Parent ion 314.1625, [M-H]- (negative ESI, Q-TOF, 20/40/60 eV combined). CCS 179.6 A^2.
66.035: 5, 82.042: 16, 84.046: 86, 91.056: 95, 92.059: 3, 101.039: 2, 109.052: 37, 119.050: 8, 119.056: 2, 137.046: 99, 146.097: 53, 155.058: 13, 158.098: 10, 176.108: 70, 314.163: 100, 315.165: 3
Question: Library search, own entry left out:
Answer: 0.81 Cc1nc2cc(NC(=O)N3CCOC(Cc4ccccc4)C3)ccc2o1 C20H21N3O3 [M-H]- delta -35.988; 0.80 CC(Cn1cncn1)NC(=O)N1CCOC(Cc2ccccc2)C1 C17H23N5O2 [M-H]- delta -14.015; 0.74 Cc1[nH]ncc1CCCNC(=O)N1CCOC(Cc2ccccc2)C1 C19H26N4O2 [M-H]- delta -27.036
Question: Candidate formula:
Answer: C16H21N5O2
Question: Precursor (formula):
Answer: C16H20N5O2-
Question: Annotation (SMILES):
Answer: Cn1ncnc1CNC(=O)N1CCOC(Cc2ccccc2)C1
Question: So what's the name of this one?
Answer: 2-benzyl-N-[(1-methyl-1H-1,2,4-triazol-5-yl)methyl]morpholine-4-carboxamide
